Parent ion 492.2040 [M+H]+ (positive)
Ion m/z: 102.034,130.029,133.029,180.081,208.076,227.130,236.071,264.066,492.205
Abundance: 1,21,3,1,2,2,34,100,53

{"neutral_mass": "491.1957", "formula": "C29H25N5O3", "groups": "amide, imide, benzene ring, piperidine", "smiles": "O=C(c1cccc(CN2C(=O)c3ccccc3C2=O)c1)N1CCC(c2nc(-c3ccccc3)n[nH]2)CC1", "instrument": "Bruker timsTOF Pro 2", "collision_energy": "20/40/60 eV combined", "ccs": "212.3"}
